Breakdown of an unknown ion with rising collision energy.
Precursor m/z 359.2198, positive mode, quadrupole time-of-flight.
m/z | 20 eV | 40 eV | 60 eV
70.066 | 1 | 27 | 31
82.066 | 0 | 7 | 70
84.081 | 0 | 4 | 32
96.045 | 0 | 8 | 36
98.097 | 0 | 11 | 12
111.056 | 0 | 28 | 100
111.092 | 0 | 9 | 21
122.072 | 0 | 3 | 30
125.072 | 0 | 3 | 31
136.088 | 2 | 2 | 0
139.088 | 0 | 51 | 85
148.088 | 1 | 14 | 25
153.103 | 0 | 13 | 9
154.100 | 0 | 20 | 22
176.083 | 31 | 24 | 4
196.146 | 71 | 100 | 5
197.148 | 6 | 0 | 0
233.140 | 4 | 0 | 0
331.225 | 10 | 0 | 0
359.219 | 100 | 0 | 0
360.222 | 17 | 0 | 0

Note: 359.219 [C18H27N6O2+] is the top peak at low CE, replaced by 111.056 [C5H7N2O+] once the energy is high.
{"adduct": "[M+H]+", "fragments": "331.225 C17H27N6O+, 196.146 C10H18N3O+, 176.083 C9H10N3O+, 154.100 C7H12N3O+, 153.103 C8H13N2O+, 148.088 C8H10N3+, 139.088 C7H11N2O+, 125.072 C6H9N2O+", "formula": "C18H26N6O2", "smiles": "Cc1c(-c2cc(CN3CCC4C(C3)NC(=O)N4C(C)C)on2)cnn1C"}
